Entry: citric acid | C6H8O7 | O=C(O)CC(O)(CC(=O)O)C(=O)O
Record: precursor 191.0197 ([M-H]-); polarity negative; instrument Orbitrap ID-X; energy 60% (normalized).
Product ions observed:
mz <- c(41.0028, 44.9977, 57.0341, 87.0082, 111.0081)
ab <- c(26.7, 100.0, 58.4, 72.1, 37.7)
ion <- c("C2HO-", "CHO2-", "C3H5O-", "C3H3O3-", NA)
